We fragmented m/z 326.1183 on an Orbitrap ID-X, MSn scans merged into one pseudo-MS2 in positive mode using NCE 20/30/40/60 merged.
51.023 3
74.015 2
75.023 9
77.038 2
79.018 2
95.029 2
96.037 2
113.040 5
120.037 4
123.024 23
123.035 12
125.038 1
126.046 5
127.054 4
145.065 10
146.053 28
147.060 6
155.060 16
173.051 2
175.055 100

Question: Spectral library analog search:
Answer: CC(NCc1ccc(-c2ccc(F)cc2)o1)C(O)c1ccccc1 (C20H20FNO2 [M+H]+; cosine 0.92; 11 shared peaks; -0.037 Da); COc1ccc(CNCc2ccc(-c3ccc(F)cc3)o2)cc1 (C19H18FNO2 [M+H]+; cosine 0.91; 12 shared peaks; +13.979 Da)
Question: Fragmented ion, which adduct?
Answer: [M+H]+
Question: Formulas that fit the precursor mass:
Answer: C19H16FNO3 (-1.2 ppm), C13H24ClNO4S (-1.3 ppm), C13H17FN5O2P (+1.9 ppm), C12H13F2N7O2 (+3.5 ppm); 29 CHNOPSFCl formulas within 5 ppm
Question: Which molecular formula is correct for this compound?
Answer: C19H16FNO3
Question: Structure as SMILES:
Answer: O=C(O)c1ccc(CNCc2ccc(-c3ccccc3F)o2)cc1
